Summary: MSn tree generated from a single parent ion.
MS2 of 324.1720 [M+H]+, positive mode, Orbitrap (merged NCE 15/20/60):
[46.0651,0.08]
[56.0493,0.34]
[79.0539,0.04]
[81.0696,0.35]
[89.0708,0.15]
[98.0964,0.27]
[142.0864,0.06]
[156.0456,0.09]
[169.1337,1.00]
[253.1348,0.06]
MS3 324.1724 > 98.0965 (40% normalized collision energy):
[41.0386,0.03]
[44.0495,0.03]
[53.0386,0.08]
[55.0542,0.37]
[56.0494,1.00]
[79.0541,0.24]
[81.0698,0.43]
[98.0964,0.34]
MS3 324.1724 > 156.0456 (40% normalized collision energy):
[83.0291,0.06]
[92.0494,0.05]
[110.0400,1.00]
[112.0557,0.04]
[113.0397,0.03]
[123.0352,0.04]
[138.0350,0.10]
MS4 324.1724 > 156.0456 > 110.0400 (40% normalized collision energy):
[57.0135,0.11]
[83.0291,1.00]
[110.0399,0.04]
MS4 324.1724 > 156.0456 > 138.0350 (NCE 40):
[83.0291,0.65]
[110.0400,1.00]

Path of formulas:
C16H23FN3O3+ -(C10H11FN2O3)-> C6H12N+
C16H23FN3O3+ -(C9H16N2O)-> C7H7FNO2+ -(CH2O2)-> C6H5FN+
C16H23FN3O3+ -(C9H16N2O)-> C7H7FNO2+ -(H2O)-> C7H5FNO+
Which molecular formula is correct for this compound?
C16H22FN3O3
Identify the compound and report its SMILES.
CCNC(=O)NC1CCCC(OC(=O)Nc2ccc(F)cc2)C1
